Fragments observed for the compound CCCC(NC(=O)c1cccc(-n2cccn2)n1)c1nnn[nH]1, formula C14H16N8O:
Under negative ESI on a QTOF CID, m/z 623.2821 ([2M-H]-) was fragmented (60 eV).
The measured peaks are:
95.0617 6 C5H7N2-
141.0755 8
145.0615 7
187.0619 100 C9H7N4O-
241.1074 5 C13H13N4O-
311.1356 27 C14H15N8O-
